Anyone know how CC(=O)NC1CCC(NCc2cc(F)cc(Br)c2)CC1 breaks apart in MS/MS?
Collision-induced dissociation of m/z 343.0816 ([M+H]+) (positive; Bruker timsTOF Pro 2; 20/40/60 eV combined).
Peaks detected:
343.082 <100> = C15H21BrFN2O+ | 186.956 <36> = C7H5BrF+ | 81.070 <33> = C6H9+ | 140.107 <26> = C8H14NO+ | 98.097 <22> = C6H12N+ | 79.055 <10> |
108.037 <7> = C7H5F+ | 284.045 <5> = C13H16BrFN+ | 203.982 <3> = C7H8BrFN+ | 107.029 <3> = C7H4F+
CCS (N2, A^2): 173.2
